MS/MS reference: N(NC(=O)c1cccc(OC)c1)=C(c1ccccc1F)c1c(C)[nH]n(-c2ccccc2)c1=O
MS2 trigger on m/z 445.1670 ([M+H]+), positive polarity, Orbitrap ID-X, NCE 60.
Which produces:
big peaks:
123.0236, 125.0593, 135.0436
mid-size peaks:
92.0253, 95.0487, 105.0443, 135.0550
small peaks:
53.0383, 77.0382, 79.0539, 92.0490, 122.0398, 175.0863, 294.1040
